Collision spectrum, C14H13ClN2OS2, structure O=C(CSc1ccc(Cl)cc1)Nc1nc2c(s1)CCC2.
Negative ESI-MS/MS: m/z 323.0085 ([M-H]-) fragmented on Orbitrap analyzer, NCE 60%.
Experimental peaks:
MAJOR (>30%): 105.0449,142.9716 [C6H4ClS-],139.0323. MODERATE (5-30%): 112.0219 [C5H6NS-],57.9750 [CNS-].
